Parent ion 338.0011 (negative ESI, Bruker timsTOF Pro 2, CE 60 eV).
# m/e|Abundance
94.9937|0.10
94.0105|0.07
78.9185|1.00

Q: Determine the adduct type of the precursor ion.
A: [M-H]-
Q: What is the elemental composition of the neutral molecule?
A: C12H13BrF3NO2
Q: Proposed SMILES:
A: C(=O)(NCC(CO)Cc1cc(Br)ccc1F)C(F)F
